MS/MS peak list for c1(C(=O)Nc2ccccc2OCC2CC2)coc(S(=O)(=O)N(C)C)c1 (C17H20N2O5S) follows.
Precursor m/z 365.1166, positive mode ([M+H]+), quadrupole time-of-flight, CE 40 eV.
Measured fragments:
(82.0663 0.30) = C5H8N+
(95.0136 0.02) = C5H3O2+
(110.0610 0.12) = C6H8NO+
(202.0174 1.00) = C7H8NO4S+
(305.0594 0.03) = C14H13N2O4S+
CCS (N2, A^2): 190.0
